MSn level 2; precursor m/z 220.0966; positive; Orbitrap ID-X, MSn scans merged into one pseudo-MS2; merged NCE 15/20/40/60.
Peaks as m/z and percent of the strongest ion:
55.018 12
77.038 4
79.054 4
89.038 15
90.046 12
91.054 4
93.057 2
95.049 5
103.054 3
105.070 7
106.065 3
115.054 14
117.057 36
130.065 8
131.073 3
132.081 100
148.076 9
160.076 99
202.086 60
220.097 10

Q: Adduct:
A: [M+H]+
Q: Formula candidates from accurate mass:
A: C10H15F2NS (0.0 ppm), C12H13NO3 (-1.0 ppm), C7H14ClN5O (+2.9 ppm), C6H14N5O2P (+3.7 ppm), C7H13F4NO2 (+4.9 ppm)
Q: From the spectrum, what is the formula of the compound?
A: C12H13NO3
Q: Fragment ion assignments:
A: 202.086 C12H12NO2+; 160.076 C10H10NO+; 132.081 C9H10N+; 117.057 C8H7N+; 115.054 C9H7+; 90.046 C7H6+; 89.038 C7H5+; 55.018 C3H3O+
Q: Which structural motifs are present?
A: carboxylic acid, lactam, benzene ring
Q: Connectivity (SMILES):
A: O=C(O)CCN1C(=O)CCc2ccccc21
